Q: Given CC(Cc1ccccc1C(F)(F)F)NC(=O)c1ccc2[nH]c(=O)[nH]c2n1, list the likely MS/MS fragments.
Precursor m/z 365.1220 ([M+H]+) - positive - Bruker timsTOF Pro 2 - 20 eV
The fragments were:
134.0355 (4), 159.0422 (3, C8H6F3+), 161.0466 (4), 162.0309 (100, C7H4N3O2+), 164.0880 (5), 165.0724 (3), 179.0576 (10, C7H7N4O2+), 180.0416 (4), 305.1039 (9, C17H13N4O2+), 325.1098 (9, C17H14FN4O2+), 345.1157 (2, C17H15F2N4O2+), 365.1229 (42, C17H16F3N4O2+)
